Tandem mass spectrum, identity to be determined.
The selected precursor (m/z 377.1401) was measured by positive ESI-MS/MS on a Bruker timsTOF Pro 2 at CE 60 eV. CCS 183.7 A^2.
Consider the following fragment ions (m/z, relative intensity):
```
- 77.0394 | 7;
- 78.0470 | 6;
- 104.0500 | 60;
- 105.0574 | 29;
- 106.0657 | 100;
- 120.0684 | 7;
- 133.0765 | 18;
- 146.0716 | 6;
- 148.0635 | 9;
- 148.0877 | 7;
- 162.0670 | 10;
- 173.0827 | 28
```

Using [M+H]+, the arithmetic 377.1401 - 1.0073 gives 376.1328 Da for M.
Candidates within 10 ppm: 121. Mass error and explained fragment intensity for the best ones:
C16H18ClFN8 +0.3 ppm, 100%
C11H15F3N10O2 -0.9 ppm, 100%
C24H16N4O +1.1 ppm, 100%
C16H17F5N4O +1.5 ppm, 100%
C16H20N6O3S +2.8 ppm, 100%
Fragment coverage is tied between C16H20N6O3S and C24H16N4O; the assignment is C16H20N6O3S (+2.8 ppm, RDBE 10).
Sub-formulas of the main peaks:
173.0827 C9H9N4+, loss of C7H12N2O3S
162.0670 C8H8N3O+, loss of C8H13N3O2S
148.0877 C8H10N3+, loss of C8H11N3O3S
146.0716 C8H8N3+, loss of C8H13N3O3S
106.0657 C7H8N+, loss of C9H13N5O3S
105.0574 C7H7N+, loss of C9H14N5O3S
104.0500 C7H6N+, loss of C9H15N5O3S
77.0394 C6H5+, loss of C10H16N6O3S; phenyl
We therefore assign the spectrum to Cc1c(NS(=O)(=O)c2cn(CC(C)C)cn2)cccc1-n1cn[nH]c1=O, a compound of formula C16H20N6O3S.
